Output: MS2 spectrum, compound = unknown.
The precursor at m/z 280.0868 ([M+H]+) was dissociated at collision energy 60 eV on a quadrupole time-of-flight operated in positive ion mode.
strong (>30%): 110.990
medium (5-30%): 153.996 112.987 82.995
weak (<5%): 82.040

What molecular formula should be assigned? C11H13N5O2S. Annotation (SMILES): CCn1ncnc1CNC(=O)c1ccc(C(N)=O)s1.
